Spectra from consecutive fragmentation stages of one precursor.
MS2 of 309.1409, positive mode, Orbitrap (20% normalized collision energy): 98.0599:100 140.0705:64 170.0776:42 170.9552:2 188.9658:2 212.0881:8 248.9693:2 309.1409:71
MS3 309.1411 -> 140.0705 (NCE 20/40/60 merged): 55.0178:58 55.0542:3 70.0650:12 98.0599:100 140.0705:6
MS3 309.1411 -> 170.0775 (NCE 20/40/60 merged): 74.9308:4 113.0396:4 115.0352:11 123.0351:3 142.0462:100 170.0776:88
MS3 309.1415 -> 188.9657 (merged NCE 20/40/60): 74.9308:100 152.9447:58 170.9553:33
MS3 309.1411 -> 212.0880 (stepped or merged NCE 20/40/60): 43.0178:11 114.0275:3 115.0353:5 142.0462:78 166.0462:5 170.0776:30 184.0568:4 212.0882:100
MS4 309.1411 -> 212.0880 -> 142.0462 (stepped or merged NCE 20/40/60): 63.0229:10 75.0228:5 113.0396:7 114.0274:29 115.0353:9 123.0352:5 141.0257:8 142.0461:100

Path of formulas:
C16H19F2N2O2+ -(C9H9F2N)-> C7H10NO2+
C16H19F2N2O2+ -(C7H9NO2)-> C9H10F2N+
C16H19F2N2O2+ -(C5H7NO)-> C11H12F2NO+ -(C4H6O)-> C7H6F2N+
Note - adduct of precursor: [M+H]+. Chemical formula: C16H18F2N2O2. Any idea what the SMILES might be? O=C1CCCC(CC(=O)N2CCCc3cc(F)c(F)cc32)N1.
